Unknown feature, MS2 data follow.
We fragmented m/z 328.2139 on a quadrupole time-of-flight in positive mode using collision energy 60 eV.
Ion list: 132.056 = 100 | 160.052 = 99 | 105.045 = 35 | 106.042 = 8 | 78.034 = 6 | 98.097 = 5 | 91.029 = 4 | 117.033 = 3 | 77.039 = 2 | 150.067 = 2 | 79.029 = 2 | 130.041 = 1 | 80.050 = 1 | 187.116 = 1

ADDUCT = [M+H]+
FRAGMENTS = 160.052 C8H6N3O+, 132.056 C7H6N3+, 98.097 C6H12N+, 78.034 C5H4N+
FORMULA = C18H25N5O
GROUPS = amide; tertiary amine; pyridine; piperidine; pyrrolidine; pyrazole
SMILES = Cc1[nH]nc2ncc(C(=O)N3CCC(CN4CCCC4)CC3)cc12
